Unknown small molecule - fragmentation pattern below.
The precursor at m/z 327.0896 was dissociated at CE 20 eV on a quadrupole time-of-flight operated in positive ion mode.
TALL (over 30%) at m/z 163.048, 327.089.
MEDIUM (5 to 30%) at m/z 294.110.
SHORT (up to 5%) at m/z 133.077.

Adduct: [M+H]+
Formula: C14H13F3N4S
Smiles: Cc1ccc2[nH]c(SCc3nccn3CC(F)(F)F)nc2c1
